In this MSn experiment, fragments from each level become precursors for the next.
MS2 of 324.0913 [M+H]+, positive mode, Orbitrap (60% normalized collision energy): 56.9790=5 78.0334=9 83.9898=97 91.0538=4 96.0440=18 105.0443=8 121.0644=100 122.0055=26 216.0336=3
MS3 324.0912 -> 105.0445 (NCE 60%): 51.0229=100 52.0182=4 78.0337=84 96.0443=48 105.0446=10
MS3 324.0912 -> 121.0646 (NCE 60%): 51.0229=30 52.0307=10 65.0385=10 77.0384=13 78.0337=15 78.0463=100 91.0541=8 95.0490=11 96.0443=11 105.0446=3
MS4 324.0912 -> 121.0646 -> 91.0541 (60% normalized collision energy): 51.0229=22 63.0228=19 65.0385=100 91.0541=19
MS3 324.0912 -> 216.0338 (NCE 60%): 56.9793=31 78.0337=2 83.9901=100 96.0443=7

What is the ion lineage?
C16H14N5OS+ -(C8H5N5S)-> C8H9O+ -(CH2O)-> C7H7+
C16H14N5OS+ -(C7H8O)-> C9H6N5S+
Neutral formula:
C16H13N5OS
Q: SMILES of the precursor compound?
COc1ccc(Cc2nnc3sc(-c4ccccn4)nn23)cc1
